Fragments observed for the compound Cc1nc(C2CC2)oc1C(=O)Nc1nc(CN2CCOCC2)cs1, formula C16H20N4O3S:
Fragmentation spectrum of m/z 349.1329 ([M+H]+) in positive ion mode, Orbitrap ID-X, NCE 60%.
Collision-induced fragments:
strong (>30%): 94.0648 [C6H8N+] 122.0597 [C7H8NO+] 150.0546 [C8H8NO2+]
medium (5-30%): 53.0384 [C4H5+]
weak (<5%): 42.0337 [C2H4N+] 67.0539 [C5H7+]
